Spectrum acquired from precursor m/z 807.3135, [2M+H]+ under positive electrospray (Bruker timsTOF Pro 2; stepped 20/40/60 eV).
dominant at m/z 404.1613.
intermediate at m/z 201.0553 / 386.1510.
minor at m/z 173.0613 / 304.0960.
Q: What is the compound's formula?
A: C23H21N3O4
Q: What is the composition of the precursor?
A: C46H43N6O8+
Q: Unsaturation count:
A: 15
Q: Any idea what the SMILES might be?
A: c1(C)c(NC(=O)c2cc(=O)c3cc(CC)ccc3o2)c(=O)n(-c2ccccc2)n1C
